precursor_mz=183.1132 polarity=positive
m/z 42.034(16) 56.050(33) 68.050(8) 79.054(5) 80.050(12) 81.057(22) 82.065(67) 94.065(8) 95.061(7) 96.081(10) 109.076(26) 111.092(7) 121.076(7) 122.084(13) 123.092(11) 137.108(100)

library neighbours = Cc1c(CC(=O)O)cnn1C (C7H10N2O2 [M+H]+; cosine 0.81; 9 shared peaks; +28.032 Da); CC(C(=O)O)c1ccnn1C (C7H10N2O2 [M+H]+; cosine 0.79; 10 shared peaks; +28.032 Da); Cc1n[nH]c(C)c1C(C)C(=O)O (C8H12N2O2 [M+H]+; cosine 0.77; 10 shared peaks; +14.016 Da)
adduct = [M+H]+
neutral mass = 182.1055
formula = C9H14N2O2
fragments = 137.108 C8H13N2+; 122.084 C7H10N2+; 109.076 C6H9N2+
neutral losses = CH2O2 (formic acid (or H2O + CO)) to 137.108
groups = carboxylic acid, pyrazole
smiles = Cc1nn(C)c(C)c1C(C)C(=O)O
instrument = Orbitrap ID-X
collision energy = 60% (normalized)
